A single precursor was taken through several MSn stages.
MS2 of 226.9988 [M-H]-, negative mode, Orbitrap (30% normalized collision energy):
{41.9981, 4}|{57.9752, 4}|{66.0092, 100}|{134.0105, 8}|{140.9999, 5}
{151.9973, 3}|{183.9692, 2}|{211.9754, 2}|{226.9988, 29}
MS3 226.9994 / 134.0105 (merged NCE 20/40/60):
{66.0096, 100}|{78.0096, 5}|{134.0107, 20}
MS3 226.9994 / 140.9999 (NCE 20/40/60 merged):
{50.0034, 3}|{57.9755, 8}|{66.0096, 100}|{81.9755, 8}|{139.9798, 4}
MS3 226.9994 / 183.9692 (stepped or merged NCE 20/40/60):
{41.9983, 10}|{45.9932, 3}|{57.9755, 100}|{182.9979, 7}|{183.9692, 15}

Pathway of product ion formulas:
C5H3N6O3S-, minus CH3NO2S gives C4N5O-
C5H3N6O3S-, minus CH3N2 gives C4N4O3S-
- Based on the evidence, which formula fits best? C5H4N6O3S
- Chemical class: Organosulfur compounds > Thioethers > Aryl thioethers
- Best-matching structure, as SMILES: CSc1nc2nnc([N+](=O)[O-])c(=O)n2[nH]1
- Identified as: Riamilovir
